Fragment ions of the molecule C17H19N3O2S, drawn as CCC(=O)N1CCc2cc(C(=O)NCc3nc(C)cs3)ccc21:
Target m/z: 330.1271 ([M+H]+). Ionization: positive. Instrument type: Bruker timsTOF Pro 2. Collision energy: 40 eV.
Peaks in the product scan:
118.066, 7 <C8H8N+>; 146.061, 100 <C9H8NO+>; 202.087, 18 <C12H12NO2+>
Ion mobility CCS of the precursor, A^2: 184.9
